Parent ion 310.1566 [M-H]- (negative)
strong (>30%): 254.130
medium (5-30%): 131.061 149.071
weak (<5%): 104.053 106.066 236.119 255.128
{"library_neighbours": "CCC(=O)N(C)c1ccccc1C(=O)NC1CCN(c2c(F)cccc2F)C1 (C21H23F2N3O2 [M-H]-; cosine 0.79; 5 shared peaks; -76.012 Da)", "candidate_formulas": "C18H21N3O2 (+1.6 ppm), C17H26ClNO2 (-4.3 ppm), C14H27ClFNO3 (-7.9 ppm), C11H26N3O5P (+9.2 ppm), C15H25N3O2S (-9.2 ppm); 25 CHNOPSFCl formulas within 10 ppm", "formula": "C18H21N3O2", "fragments": "254.130 C15H16N3O-, 149.071 C8H9N2O-, 131.061 C8H7N2-", "smiles": "CCC(=O)N(C)c1ccccc1C(=O)NCc1ccncc1C", "name": "2-(N-methylpropanamido)-N-[(3-methylpyridin-4-yl)methyl]benzamide", "instrument": "Bruker timsTOF Pro 2", "collision_energy": "20/40/60 eV combined", "ccs": "176.5"}
